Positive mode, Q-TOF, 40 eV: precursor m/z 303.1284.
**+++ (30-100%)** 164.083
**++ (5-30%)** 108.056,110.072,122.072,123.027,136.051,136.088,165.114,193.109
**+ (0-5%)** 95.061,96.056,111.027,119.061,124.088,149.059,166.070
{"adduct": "[M+H]+", "formula": "C15H18N4OS", "smiles": "Cn1cc(N2CCC(N3CCc4sccc4C3)C2=O)cn1", "name": "1-(1-methyl-1H-pyrazol-4-yl)-3-{4H,5H,6H,7H-thieno[3,2-c]pyridin-5-yl}pyrrolidin-2-one"}
